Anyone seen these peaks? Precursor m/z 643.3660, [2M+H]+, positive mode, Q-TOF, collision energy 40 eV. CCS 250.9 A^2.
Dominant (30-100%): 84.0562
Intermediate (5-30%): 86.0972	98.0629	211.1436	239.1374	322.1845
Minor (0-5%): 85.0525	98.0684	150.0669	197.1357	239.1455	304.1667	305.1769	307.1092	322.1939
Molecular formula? C15H23N5O3
What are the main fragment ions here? 211.1436 C11H19N2O2+, 86.0972 C5H12N+, 84.0562 C3H6N3+
Is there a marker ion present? 86.0972 = leucine/isoleucine immonium
What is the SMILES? c1c[nH]nc1NC(=O)C(CC(C)C)NC(=O)C1CCC(=O)N1C
What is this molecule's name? 4-methyl-2-[(1-methyl-5-oxopyrrolidin-2-yl)formamido]-N-(1H-pyrazol-3-yl)pentanamide
